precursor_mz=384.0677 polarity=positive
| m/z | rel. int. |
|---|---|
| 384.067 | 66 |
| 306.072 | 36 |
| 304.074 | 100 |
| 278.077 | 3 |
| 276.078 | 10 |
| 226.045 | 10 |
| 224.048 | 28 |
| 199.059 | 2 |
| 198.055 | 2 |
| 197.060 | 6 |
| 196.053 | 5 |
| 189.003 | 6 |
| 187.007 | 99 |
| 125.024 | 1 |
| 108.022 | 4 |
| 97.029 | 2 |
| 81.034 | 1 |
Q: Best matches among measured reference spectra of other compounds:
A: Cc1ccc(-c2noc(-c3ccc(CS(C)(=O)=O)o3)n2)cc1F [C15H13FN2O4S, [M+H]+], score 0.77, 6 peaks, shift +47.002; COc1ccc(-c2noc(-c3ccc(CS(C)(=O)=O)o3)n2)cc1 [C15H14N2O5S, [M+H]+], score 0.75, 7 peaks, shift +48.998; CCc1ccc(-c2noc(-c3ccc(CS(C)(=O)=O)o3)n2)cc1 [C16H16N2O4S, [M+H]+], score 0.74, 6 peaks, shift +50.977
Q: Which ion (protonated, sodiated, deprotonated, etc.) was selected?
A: [M+H]+
Q: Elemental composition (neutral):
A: C17H18ClNO5S
Q: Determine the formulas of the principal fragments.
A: 304.074 C16H15ClNO3+; 224.048 C11H11ClNO2+; 187.007 C7H7O4S+
Q: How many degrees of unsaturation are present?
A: 9
Q: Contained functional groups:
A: amide, sulfone, methoxy, benzene ring, furan, aryl chloride
Q: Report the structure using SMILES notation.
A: COc1ccc(Cl)c2c1N(C(=O)c1ccc(CS(C)(=O)=O)o1)CCC2
Q: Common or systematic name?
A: 5-chloro-1-[5-(methanesulfonylmethyl)furan-2-carbonyl]-8-methoxy-1,2,3,4-tetrahydroquinoline
Q: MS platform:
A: Bruker timsTOF Pro 2
Q: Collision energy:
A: 20 eV
Q: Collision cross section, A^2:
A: 183.2
